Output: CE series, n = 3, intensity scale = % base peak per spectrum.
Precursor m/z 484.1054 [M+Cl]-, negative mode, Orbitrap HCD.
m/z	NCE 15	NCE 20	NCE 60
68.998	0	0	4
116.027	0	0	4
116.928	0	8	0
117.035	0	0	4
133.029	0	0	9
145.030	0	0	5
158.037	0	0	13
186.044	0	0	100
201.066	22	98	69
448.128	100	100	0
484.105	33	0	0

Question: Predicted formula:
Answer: C22H19F4N3O3
Question: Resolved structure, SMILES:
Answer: c1(-c2ccc(=O)n(CCCC(=O)Nc3ccc(F)c(C(F)(F)F)c3)n2)ccc(OC)cc1
